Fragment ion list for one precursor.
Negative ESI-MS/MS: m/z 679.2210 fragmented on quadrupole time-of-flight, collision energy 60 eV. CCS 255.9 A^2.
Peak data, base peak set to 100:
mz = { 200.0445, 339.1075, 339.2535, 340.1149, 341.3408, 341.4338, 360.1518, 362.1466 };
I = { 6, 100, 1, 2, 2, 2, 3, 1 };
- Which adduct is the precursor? [2M-H]-
- Which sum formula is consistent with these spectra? C15H15F3N4O2
- Enter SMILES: CN1CCC(C(=O)Nc2cc(C(F)(F)F)c3cn[nH]c3c2)CC1=O
